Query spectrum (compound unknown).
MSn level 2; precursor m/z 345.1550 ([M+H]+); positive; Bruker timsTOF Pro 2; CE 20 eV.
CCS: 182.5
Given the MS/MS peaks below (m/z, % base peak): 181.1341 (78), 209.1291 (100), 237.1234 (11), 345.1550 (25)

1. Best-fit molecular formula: C17H20N4O4
2. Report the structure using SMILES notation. c1(CN2C(=O)NC3(CCCCCCC3)C2=O)nc(-c2ccoc2)no1
